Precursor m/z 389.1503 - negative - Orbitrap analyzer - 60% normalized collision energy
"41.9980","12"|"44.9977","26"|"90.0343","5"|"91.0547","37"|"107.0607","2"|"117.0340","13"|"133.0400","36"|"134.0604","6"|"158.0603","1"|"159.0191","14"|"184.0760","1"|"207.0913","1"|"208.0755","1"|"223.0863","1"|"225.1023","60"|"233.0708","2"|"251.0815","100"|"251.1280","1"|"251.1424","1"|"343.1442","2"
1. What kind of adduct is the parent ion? [M+HCOO]-
2. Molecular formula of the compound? C22H20N2O2
3. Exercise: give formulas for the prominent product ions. 251.0815 C15H11N2O2-, 225.1023 C14H13N2O-, 159.0191 C8H3N2O2-, 134.0604 C8H8NO-, 133.0400 C7H5N2O-, 117.0340 C8H5O-, 91.0547 C7H7-, 41.9980 CNO-
4. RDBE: 14
5. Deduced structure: Cc1ccccc1C(=O)Nc1cccc(NC(=O)Cc2ccccc2)c1
